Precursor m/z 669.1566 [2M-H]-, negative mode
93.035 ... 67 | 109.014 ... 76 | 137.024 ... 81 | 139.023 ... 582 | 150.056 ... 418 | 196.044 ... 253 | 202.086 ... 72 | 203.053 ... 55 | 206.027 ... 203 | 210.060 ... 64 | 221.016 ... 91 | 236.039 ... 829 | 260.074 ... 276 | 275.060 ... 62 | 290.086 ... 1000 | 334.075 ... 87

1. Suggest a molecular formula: C16H17NO5S
2. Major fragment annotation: 334.075 C16H16NO5S-, 290.086 C15H16NO3S-, 260.074 C14H14NO2S-, 236.039 C11H10NO3S-, 196.044 C9H10NO2S-, 150.056 C8H8NO2-, 139.023 C7H7OS-, 137.024 C7H5O3-
3. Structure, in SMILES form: Cc1oc(CN(C)C(=O)c2cc3c(s2)CCOC3)cc1C(=O)O
4. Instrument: Bruker timsTOF Pro 2
5. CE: 60 eV
6. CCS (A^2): 252.7
